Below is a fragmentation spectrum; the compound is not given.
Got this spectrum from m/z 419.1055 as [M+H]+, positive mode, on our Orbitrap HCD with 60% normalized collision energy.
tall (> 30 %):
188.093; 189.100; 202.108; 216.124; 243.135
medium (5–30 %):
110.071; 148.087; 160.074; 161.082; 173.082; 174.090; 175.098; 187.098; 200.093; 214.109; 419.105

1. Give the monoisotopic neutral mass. 418.0979
2. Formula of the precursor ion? C18H20ClN6O2S+
3. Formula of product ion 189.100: C9H11N5+
4. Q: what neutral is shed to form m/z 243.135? C6H5ClO2S
5. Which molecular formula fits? C18H19ClN6O2S
6. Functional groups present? aniline nitrogen; sulfonamide; benzene ring; piperazine; aryl chloride
7. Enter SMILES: O=S(=O)(c1cccc(Cl)c1)N1CCN(c2cnn3c(C4CC4)nnc3c2)CC1
8. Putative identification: 1-(3-CHLOROBENZENESULFONYL)-4-{3-CYCLOPROPYL-[1,2,4]TRIAZOLO[4,3-B]PYRIDAZIN-7-YL}PIPERAZINE
